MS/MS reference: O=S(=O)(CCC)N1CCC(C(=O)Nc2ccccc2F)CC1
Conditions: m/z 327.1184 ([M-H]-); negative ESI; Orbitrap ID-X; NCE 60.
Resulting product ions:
strong (>30%): 63.962 79.981 107.017 110.041 122.028
medium (5-30%): 78.973 201.103
